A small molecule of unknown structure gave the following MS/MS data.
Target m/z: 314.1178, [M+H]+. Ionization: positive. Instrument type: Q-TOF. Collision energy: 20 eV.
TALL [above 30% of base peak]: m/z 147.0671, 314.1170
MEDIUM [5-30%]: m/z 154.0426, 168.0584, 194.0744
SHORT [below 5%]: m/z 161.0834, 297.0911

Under [M+H]+, neutral M equals 314.1178 - 1.0073 = 313.1105 Da.
Of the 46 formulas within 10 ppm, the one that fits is C16H16ClN5 (+3.5 ppm, RDBE 11).
Interpretation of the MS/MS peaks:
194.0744 C11H13ClN+, loss of C5H4N4
168.0584 C9H11ClN+, loss of C7H6N4
154.0426 C8H9ClN+, loss of C8H8N4
147.0671 C7H7N4+, loss of C9H10ClN
Assign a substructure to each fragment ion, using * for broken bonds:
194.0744 *CCN(CC(*)C)c1cccc(Cl)c1
Our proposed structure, c1ccc(Cl)cc1N1CCN(c2nccnc2C#N)C(C)C1, matches the formula C16H16ClN5.
